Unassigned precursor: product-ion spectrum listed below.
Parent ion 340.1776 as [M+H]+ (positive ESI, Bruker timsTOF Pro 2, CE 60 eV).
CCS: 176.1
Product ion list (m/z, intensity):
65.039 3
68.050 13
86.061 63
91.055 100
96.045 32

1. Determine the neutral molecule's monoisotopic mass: 339.1695
2. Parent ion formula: C18H22N5O2+
3. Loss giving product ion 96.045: C13H16N4O
4. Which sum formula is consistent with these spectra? C18H21N5O2
5. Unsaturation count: 11
6. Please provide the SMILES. c1cccc(Cn2ncnc2C2COCCN2Cc2cnoc2C)c1
